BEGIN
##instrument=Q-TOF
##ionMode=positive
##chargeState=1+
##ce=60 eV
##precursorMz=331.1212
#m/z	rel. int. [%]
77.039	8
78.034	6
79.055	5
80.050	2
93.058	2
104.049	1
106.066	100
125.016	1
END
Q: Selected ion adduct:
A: [M+H]+
Q: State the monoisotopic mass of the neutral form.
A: 330.1135
Q: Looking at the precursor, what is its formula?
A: C18H20ClN2O2+
Q: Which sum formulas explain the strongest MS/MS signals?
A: 106.066 C7H8N+; 79.055 C6H7+; 78.034 C5H4N+; 77.039 C6H5+
Q: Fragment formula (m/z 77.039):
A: C6H5+
Q: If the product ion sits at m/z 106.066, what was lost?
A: C11H12ClNO2
Q: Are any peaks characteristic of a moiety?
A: 77.039 = phenyl
Q: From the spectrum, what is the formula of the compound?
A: C18H19ClN2O2
Q: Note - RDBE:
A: 10
Q: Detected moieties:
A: amide, alcohol, benzene ring, pyridine, pyrrolidine, aryl chloride
Q: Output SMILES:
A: O=C(CCc1ccncc1)N1CCC(O)C1c1ccc(Cl)cc1
